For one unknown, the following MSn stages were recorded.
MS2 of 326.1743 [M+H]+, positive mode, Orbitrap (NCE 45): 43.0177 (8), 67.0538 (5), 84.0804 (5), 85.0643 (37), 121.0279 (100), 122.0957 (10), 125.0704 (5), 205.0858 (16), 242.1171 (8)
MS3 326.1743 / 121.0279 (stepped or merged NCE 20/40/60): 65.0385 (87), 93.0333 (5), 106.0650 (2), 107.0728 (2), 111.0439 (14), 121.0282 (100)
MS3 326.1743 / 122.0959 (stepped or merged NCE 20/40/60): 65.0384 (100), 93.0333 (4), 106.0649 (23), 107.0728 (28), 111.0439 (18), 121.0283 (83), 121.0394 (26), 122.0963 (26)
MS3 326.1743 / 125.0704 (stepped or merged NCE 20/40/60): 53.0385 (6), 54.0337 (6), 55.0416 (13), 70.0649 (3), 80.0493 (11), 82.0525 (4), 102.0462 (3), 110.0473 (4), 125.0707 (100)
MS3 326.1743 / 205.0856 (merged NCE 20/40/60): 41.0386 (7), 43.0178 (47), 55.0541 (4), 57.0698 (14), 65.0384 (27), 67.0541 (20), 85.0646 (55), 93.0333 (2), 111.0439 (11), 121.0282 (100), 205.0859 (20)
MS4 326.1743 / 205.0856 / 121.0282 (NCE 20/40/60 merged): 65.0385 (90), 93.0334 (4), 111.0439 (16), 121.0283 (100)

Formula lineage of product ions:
C20H24NO3+, minus C13H19NO gives C7H5O2+
C20H24NO3+, minus C12H12O3 gives C8H12N+
C20H24NO3+, minus C8H11N gives C12H13O3+, minus C5H8O gives C7H5O2+
- Identify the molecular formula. C20H23NO3
- Best-matching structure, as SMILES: Cc1cccc(C)c1NC(=O)c1ccc(OCC2CCCO2)cc1
